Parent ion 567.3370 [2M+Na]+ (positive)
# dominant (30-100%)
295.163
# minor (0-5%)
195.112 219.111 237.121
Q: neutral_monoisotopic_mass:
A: 272.1736
Q: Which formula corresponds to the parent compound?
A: C13H24N2O4
Q: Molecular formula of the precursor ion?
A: C26H48N4NaO8+
Q: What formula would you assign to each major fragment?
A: 295.163 C13H24N2NaO4+; 195.112 C8H16N2NaO2+
Q: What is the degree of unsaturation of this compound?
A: 3
Q: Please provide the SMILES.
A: CNC(=O)C1(COC)CCCN1C(=O)CC(C)(C)O
Q: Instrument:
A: Bruker timsTOF Pro 2
Q: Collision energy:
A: 40 eV
Q: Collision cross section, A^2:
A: 231.0
